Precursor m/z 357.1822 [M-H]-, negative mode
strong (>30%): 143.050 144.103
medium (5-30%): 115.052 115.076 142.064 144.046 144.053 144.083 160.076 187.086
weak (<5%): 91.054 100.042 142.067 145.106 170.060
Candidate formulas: C20H26N2O4 (+0.6 ppm), C13H26N8O2S (-1.3 ppm), C21H22N6 (-3.1 ppm), C20H27ClN4 (-8.2 ppm); 53 CHNOPSFCl formulas within 10 ppm
Predicted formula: C20H26N2O4
Any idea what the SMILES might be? CC(=O)N1C=Cc2ccccc2C1CC(=O)NCC(CC(C)C)C(=O)O
Any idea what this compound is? 2-{[2-(2-acetyl-1,2-dihydroisoquinolin-1-yl)acetamido]methyl}-4-methylpentanoic acid
Instrument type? Bruker timsTOF Pro 2
Collision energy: 60 eV
CCS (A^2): 188.5
